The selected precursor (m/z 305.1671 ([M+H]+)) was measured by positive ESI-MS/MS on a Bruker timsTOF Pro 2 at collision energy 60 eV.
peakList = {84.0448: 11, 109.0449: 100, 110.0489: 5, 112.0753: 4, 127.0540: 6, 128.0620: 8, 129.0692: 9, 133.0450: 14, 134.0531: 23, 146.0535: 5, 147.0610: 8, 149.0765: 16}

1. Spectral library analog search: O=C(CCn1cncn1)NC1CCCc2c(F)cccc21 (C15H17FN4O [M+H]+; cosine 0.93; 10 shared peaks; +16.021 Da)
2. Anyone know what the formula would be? C17H21FN2O2
3. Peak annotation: 149.0765 C10H10F+; 134.0531 C9H7F+; 133.0450 C9H6F+; 109.0449 C7H6F+; 84.0448 C4H6NO+
4. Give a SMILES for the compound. CCN1CC(C(=O)N2CCCC2c2cccc(F)c2)CC1=O
